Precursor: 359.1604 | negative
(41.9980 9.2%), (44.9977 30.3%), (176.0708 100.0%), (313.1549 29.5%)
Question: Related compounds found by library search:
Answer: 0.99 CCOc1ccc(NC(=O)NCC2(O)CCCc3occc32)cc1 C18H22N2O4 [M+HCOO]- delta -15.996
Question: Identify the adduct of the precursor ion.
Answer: [M+HCOO]-
Question: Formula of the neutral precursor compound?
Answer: C18H22N2O3
Question: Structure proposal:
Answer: CCOc1ccc(NC(=O)NCC(C)(O)c2ccccc2)cc1
Question: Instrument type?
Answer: Orbitrap ID-X
Question: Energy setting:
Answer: 20% (normalized)
